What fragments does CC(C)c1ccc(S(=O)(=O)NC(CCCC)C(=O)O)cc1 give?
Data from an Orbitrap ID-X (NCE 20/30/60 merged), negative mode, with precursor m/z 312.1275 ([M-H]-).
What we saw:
63.962|0.29, 79.980|0.03, 134.096|0.12, 135.080|0.03, 183.047|1.00, 198.058|0.41, 312.125|0.49
